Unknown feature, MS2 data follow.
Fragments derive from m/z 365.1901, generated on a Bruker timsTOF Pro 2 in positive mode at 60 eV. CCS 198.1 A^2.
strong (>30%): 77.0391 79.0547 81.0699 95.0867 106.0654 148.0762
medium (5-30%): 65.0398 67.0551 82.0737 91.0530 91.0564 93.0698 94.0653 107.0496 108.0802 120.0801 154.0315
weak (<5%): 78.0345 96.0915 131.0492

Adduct [M+H]+ -> M = 365.1901 - 1.0073 = 364.1828 Da
Within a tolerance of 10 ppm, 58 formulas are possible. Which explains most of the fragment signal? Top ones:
C17H22F2N6O +1.4 ppm, 82%
C19H28N2O3S +2.1 ppm, 82%
C15H27F2N4O2P -3.1 ppm, 83%
C16H26F2N2O5 +5.1 ppm, 82%
Tie-break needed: C19H28N2O3S = C15H27F2N4O2P on fragment coverage. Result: C19H28N2O3S (+2.1 ppm, RDBE 7).
Peak-by-peak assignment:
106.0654 C7H8N+, loss of C12H21NO3S
95.0867 C7H11+, loss of C12H18N2O3S
81.0699 C6H9+, loss of C13H20N2O3S
79.0547 C6H7+, loss of C13H22N2O3S
77.0391 C6H5+, loss of C13H24N2O3S; phenyl
Annotated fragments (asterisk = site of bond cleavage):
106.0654 *Nc1cc(*)ccc1C
81.0699 *C1CCC(*)(C)C1
79.0547 *C1CCC(*)(C)C1
Verdict: CC(=O)Nc1cc(S(=O)(=O)NC2C3(C)CCC(C3)C2(C)C)ccc1C (formula C19H28N2O3S).
